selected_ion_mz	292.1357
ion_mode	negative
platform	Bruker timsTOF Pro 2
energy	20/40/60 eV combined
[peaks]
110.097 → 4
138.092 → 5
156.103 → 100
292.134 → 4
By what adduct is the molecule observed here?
[M-H]-
Which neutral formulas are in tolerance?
C16H20FNO3 (+0.9 ppm), C12H19N7S (+2.4 ppm), C11H24ClN5S (-3.8 ppm); 18 CHNOPSFCl formulas within 10 ppm
What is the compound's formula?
C16H20FNO3
Assigned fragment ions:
156.103 C8H14NO2-; 138.092 C8H12NO-; 110.097 C7H12N-
Putative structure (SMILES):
C(=O)(Cc1ccc(F)cc1)N1CCCCC1CCC(=O)O
